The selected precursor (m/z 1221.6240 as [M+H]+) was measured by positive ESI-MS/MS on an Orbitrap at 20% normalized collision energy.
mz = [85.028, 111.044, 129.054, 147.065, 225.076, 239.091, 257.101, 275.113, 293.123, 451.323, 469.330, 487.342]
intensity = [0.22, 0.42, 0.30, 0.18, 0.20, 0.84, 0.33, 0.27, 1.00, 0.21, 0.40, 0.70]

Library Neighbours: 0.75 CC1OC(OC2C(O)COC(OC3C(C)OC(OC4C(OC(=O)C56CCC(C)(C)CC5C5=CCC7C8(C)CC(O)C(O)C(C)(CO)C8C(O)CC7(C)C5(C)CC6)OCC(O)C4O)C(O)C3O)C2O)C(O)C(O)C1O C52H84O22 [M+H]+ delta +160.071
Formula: C59H96O26
Np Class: Terpenoids / Triterpenoids / Oleanane triterpenoids
Smiles: CC1OC(OC2C(O)COC(OC3C(C)OC(OC4C(OC(=O)C56CCC(C)(C)CC5C5=CCC7C8(C)CC(O)C(OC9OC(C)C(O)C(O)C9O)C(C)(CO)C8CCC7(C)C5(C)CC6O)OC(C)C(O)C4O)C(O)C3O)C2O)C(O)C(O)C1O
Main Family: Asteraceae
